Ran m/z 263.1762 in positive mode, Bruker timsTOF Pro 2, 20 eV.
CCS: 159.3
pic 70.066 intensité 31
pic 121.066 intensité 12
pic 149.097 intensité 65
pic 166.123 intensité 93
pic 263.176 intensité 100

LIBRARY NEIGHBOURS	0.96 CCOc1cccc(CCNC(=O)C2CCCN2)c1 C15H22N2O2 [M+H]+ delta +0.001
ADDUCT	[M+H]+
CANDIDATE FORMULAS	C8H22N8S (+0.4 ppm), C12H23FN2O3 (-1.3 ppm), C15H22N2O2 (+3.0 ppm), C14H27ClO2 (-3.9 ppm), C8H19FN8O (+8.9 ppm); 8 CHNOPSFCl formulas within 10 ppm
FORMULA	C15H22N2O2
FRAGMENTS	166.123 C10H16NO+; 149.097 C10H13O+; 121.066 C8H9O+; 70.066 C4H8N+
NAME	N-[1-(3-methoxyphenyl)propan-2-yl]pyrrolidine-2-carboxamide
SMILES	COc1cccc(CC(C)NC(=O)C2CCCN2)c1
